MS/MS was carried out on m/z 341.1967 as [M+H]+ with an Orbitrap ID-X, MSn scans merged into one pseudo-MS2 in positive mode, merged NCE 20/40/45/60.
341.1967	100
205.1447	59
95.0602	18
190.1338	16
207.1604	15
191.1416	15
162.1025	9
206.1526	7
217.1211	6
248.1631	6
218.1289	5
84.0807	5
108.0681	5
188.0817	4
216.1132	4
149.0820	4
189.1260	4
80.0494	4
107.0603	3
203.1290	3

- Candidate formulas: C19H24N4O2 (-1.5 ppm), C12H21FN10O (+3.1 ppm), C16H30F2O3S (+3.1 ppm), C16H33FO2S2 (-3.5 ppm); 20 CHNOPSFCl formulas within 5 ppm
- Molecular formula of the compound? C19H24N4O2
- Are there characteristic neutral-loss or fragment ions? 84.0807 = tetrahydropyridinium (piperidine type)
- SMILES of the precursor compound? Cc1cc(CNC(=O)COc2ccccc2)nc(N2CCCCC2)n1
